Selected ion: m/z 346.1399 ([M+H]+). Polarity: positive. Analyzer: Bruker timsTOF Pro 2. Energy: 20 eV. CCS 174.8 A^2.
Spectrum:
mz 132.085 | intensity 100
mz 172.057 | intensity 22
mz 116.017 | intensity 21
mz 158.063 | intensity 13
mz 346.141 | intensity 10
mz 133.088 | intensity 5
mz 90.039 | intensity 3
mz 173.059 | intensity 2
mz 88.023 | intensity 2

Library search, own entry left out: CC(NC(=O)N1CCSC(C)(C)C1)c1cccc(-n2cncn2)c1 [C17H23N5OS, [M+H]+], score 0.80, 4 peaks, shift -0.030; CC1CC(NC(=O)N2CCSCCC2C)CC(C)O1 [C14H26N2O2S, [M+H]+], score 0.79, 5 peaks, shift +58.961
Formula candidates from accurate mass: C15H21F2N3O2S (+1.1 ppm), C11H21F2N3O7 (-6.2 ppm), C13H25ClFNO6 (-8.2 ppm); 64 CHNOPSFCl formulas within 10 ppm
Determine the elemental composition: C15H21F2N3O2S
Annotated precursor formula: C15H22F2N3O2S+
Assigned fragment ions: 172.057 C8H8F2NO+, 158.063 C7H12NOS+, 132.085 C6H14NS+
Substructures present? urea, thioether, pyridine
Proposed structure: CC1CCN(C(=O)NCc2cccnc2OCC(F)F)CCS1
